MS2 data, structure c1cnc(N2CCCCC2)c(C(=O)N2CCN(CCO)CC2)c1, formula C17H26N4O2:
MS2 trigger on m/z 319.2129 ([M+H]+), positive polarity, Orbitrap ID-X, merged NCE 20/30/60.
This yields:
189.102,100 "C11H13N2O+"|319.213,40 "C17H27N4O2+"|161.071,33 "C9H9N2O+"|171.092,13 "C11H11N2+"|133.076,11 "C8H9N2+"|135.055,3 "C7H7N2O+"|147.092,3 "C9H11N2+"|147.055,3 "C8H7N2O+"
